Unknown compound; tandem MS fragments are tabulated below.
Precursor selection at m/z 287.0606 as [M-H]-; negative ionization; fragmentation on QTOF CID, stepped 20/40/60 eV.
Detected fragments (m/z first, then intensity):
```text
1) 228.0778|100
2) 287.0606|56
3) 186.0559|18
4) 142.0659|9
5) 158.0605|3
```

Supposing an [M-H]- ion, M works out to 287.0606 + 1.0073 = 288.0679 Da.
50 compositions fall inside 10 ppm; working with C13H12N4O2S (-0.8 ppm; RDBE 10).
Observed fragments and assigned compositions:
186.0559 C11H8NO2-, loss of C2H3N3S
142.0659 C10H8N-, loss of C3H3N3O2S
Pieces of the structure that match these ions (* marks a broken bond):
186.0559 *C(=O)CN1CCc2ccccc2C1=O
Candidate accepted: O=C(CN1CCc2ccccc2C1=O)Nc1nncs1, C13H12N4O2S.
